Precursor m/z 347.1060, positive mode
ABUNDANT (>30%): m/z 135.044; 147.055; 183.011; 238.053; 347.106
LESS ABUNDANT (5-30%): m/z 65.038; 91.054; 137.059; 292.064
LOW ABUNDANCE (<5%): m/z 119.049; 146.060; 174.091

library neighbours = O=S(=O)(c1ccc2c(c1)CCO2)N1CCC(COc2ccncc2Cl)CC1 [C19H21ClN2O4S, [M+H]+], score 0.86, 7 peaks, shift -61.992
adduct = [M+H]+
formula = C17H18N2O4S
fragments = 238.053 C11H12NO3S+; 183.011 C8H7O3S+; 147.055 C8H7N2O+
rdbe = 10
smiles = Cc1cc(OC2CN(S(=O)(=O)c3ccc4c(c3)CCO4)C2)ccn1
instrument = Orbitrap ID-X, MSn scans merged into one pseudo-MS2
collision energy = stepped or merged NCE 20/30/40/60
